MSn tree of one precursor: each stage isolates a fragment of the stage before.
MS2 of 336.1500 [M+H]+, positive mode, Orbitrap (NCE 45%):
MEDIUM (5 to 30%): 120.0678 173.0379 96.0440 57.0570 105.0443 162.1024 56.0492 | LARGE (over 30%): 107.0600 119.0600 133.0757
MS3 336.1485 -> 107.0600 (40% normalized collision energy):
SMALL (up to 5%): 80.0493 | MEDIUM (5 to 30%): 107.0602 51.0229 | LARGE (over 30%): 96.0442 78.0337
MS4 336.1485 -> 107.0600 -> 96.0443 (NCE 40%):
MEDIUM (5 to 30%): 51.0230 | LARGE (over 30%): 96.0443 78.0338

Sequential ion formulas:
C15H22N5O2S+ -(C9H15N3O2S)-> C6H7N2+
Formula	C15H21N5O2S
Smiles	c1ccc(N2CC(N(C)S(=O)(=O)c3c(C)nn(C)c3C)C2)nc1
